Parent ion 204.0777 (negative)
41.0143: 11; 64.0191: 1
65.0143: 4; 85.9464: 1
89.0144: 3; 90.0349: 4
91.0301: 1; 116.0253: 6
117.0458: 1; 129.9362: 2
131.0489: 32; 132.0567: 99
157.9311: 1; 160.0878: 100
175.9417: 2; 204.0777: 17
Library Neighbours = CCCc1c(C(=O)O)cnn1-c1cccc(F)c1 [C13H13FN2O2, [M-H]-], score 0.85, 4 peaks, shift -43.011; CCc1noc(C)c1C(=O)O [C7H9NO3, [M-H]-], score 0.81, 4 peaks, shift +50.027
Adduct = [M-H]-
Formula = C10H11N3O2
Precursor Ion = C10H10N3O2-
Fragments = 160.0878 C9H10N3-, 132.0567 C7H6N3-, 131.0489 C7H5N3-
Smiles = CCn1ncc2cc(C(=O)O)c(C)nc21
Instrument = Orbitrap ID-X, MSn scans merged into one pseudo-MS2
Collision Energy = NCE 15/20/40/60 merged
